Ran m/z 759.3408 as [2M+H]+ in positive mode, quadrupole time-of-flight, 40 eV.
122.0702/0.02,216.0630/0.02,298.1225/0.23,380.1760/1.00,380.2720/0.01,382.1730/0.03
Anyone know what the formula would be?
C17H25N5O3S
Write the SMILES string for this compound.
Cn1cc(C2CCCCN2S(=O)(=O)c2cnn(C3CCOCC3)c2)cn1
